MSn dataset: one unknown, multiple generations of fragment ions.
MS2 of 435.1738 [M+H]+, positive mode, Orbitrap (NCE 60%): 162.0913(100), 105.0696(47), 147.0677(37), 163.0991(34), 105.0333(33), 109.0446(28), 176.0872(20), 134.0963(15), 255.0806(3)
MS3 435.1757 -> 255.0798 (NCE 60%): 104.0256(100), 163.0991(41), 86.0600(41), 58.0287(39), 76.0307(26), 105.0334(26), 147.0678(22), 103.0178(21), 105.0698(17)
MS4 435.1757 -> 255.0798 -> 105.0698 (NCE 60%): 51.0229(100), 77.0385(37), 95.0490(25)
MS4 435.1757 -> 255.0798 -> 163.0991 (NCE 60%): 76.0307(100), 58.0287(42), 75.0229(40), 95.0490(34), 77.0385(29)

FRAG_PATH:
C22H28FN2O4S+ -(C11H13FO)-> C11H15N2O3S+ -(C3H6N2O3S)-> C8H9+
C22H28FN2O4S+ -(C11H13FO)-> C11H15N2O3S+ -(CH2NO2S)-> C10H13NO+
What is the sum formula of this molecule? C22H27FN2O4S. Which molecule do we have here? N-ethyl-3-({4-[(2-fluorophenyl)methyl]-4-hydroxypiperidin-1-yl}sulfonyl)-N-methylbenzamide. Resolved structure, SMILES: CCN(C)C(=O)c1cccc(S(=O)(=O)N2CCC(O)(Cc3ccccc3F)CC2)c1.
